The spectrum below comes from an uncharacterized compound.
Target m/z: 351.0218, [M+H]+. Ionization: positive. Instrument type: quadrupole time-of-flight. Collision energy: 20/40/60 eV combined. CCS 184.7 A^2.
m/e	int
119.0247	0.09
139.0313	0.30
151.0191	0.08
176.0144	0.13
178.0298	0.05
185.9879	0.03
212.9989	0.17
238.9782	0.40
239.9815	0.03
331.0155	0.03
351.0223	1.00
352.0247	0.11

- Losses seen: FH (hydrogen fluoride) to 331.0155
- Neutral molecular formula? C15H9Cl2FN4O
- SMILES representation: O=C(Nc1ccc(F)nc1)c1ccn(-c2ccc(Cl)c(Cl)c2)n1
